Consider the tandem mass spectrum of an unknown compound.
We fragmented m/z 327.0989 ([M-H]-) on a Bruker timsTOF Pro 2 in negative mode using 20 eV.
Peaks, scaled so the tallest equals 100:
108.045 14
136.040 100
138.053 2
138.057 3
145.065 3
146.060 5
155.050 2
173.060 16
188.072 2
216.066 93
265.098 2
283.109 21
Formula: C17H16N2O5
Smiles: O=C(NC(C(=O)O)c1ccc2c(c1)CCO2)c1cc(C2CC2)no1
